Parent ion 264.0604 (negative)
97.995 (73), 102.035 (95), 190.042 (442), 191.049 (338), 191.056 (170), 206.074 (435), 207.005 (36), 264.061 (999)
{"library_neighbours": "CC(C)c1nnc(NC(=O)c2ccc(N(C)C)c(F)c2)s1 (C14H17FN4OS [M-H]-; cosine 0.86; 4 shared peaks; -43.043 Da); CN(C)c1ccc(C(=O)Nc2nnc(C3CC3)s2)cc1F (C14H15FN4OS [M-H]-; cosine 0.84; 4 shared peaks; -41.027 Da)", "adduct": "[M-H]-", "candidate_formulas": "C6H15Cl2F2N5 (+1.6 ppm), C11H14ClF2NO2 (-1.6 ppm), C12H12FN3OS (-3.1 ppm), C9H13F2N3O2S (-7.5 ppm), C7H7F4N7 (-8.4 ppm); 25 CHNOPSFCl formulas within 10 ppm", "formula": "C12H12FN3OS", "precursor_ion": "C12H11FN3OS-", "fragments": "102.035 C7H4N-", "smiles": "CN(C)c1ccc(C(=O)Nc2nccs2)cc1F", "instrument": "Bruker timsTOF Pro 2", "collision_energy": "20/40/60 eV combined"}
